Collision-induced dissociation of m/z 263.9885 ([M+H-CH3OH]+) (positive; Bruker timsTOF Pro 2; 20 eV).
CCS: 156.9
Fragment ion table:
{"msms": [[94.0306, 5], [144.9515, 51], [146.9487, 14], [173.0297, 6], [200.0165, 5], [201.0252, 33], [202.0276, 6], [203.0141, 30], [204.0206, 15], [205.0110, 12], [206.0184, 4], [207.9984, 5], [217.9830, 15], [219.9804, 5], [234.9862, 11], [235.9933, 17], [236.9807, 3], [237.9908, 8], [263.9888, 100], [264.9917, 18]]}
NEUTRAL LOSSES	CO (carbon monoxide) to 235.9933
FORMULA	C13H10ClNO3S
SMILES	c1cc(Cl)sc1C(=O)Nc1cccc(C(=O)OC)c1
